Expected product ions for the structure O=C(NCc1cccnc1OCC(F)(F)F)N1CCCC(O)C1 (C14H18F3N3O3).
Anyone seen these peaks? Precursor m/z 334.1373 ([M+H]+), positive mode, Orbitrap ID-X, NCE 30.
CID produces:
strong (>30%): 84.0805 102.0911
medium (5-30%): 128.0704 190.0473
weak (<5%): 46.0650 56.0494 110.0599 207.0740 334.1369
